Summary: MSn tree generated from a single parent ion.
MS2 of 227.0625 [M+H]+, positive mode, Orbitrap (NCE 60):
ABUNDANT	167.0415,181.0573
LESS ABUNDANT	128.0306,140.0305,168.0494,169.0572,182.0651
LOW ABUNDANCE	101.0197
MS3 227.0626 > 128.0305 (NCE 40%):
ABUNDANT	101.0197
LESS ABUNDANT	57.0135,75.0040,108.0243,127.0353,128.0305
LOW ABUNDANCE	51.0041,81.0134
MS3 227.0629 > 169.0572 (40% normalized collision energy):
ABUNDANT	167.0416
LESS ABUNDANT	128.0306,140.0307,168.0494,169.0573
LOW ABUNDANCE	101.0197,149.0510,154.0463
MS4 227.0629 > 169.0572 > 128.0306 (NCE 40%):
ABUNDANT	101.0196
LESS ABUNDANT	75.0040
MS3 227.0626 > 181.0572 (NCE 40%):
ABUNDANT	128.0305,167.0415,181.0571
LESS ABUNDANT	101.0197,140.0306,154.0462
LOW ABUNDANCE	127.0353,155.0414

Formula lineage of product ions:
C10H9F2N2O2+ -(C2H2O2)-> C8H7F2N2+ -(C2H3N)-> C6H4F2N+
C10H9F2N2O2+ -(CH2O2)-> C9H7F2N2+
FORMULA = C10H8F2N2O2
SMILES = Cc1nc2cc(F)c(F)cc2n1CC(=O)O
